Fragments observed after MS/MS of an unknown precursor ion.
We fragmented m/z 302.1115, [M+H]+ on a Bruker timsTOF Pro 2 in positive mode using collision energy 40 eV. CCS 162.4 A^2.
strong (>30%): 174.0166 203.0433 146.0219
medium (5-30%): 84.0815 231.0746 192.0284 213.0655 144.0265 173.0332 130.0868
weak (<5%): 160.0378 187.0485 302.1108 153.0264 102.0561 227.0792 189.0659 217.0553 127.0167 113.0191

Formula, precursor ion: C13H15F3N3O2+
Give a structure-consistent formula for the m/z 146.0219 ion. C6H3F3N+
m/z 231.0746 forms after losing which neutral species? C3H5NO
Based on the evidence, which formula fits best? C13H14F3N3O2
Functional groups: amide; lactam; pyridine; trifluoromethyl
What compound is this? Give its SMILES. CC1C(=O)NCCCN1C(=O)c1cccc(C(F)(F)F)n1
